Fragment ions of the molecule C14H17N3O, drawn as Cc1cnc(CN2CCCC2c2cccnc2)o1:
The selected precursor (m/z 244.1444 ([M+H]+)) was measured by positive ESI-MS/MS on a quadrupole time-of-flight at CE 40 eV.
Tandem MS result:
80.050 0.085
84.045 0.062
92.050 0.080
96.045 0.231
117.058 0.560
130.066 1.000
132.081 0.874
161.108 0.468
